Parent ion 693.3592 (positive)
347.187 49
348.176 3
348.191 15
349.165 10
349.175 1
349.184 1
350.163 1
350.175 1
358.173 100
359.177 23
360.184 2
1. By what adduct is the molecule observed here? [2M+Na]+
2. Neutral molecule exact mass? 335.1845
3. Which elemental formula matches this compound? C17H25N3O4
4. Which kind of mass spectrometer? Bruker timsTOF Pro 2
5. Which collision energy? stepped 20/40/60 eV
6. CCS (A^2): 257.3
